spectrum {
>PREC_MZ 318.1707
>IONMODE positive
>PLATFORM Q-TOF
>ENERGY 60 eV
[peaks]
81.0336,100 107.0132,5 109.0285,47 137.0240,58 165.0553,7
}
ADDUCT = [M+H]+
FORMULA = C18H23NO4
NAME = 3-ethoxy-N-[(furan-2-yl)methyl]-4-(2-methylpropoxy)benzamide
SMILES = CCOc1cc(C(=O)NCc2ccco2)ccc1OCC(C)C
